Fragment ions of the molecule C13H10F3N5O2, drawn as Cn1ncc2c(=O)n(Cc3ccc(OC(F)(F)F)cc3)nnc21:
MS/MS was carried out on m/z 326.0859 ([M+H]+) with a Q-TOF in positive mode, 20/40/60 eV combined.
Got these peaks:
68.995 3 CF3+
83.030 2
109.045 13
175.037 100 C8H6F3O+
326.087 4 C13H11F3N5O2+
